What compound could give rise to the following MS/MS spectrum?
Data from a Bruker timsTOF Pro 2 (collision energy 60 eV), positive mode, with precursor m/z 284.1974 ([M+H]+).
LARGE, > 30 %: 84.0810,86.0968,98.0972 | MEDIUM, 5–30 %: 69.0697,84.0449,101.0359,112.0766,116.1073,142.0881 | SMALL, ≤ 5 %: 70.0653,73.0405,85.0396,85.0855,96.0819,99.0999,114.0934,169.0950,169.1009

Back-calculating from [M+H]+, 284.1974 - 1.0073 yields a neutral mass of 283.1901 Da.
Formula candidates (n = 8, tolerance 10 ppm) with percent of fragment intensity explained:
C14H25N3O3 +1.9 ppm, 96%
C8H26N7O2P +5.5 ppm, 74%
C12H22FN7 -6.9 ppm, 84%
C14H25F4N -7.7 ppm, 70%
Result: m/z 101.0359 explained (C3H5N2O2+, C14H25N3O3); not explained (C12H22FN7).
Fragments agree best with C14H25N3O3, which has 4 rings plus double bonds and a +1.9 ppm error.
Diagnostic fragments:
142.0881 C7H12NO2+, loss of C7H14N2O
116.1073 C6H14NO+, loss of C8H12N2O2
112.0766 C6H10NO+, loss of C8H16N2O2
101.0359 C3H5N2O2+, loss of C11H21NO
98.0972 C6H12N+, loss of C8H14N2O3
86.0968 C5H12N+, loss of C9H14N2O3
84.0810 C5H10N+, loss of C9H16N2O3; tetrahydropyridinium (piperidine type)
84.0449 C4H6NO+, loss of C10H20N2O2
69.0697 C5H9+, loss of C9H17N3O3
ID: CC1CN(C(=O)NCC(=O)N2CCCCC2)CC(C)O1  FORMULA: C14H25N3O3
